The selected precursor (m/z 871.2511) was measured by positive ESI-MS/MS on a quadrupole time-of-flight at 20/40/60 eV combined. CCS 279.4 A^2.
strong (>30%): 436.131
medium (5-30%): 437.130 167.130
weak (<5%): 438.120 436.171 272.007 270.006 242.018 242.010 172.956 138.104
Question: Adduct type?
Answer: [2M+H]+
Question: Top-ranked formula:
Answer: C20H23Cl2N5O2
Question: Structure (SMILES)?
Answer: O=C(NCc1nnc2n1CCCCC2)C1CCCN1C(=O)c1cc(Cl)ccc1Cl
Question: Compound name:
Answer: 1-(2,5-dichlorobenzoyl)-N-({5H,6H,7H,8H,9H-[1,2,4]triazolo[4,3-a]azepin-3-yl}methyl)pyrrolidine-2-carboxamide
